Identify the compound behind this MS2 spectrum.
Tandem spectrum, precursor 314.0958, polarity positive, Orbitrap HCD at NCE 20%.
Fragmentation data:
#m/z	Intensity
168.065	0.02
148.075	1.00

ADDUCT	[M+H]+
NEUTRAL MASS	313.0885
FRAGMENTS	148.075 C9H10NO+
FORMULA	C16H15N3O2S
RDBE	11
SMILES	CN(C)c1ccc(C(=O)Nc2cc(-c3cccs3)no2)cc1
NAME	4-(DIMETHYLAMINO)-N-[3-(THIOPHEN-2-YL)-1,2-OXAZOL-5-YL]BENZAMIDE
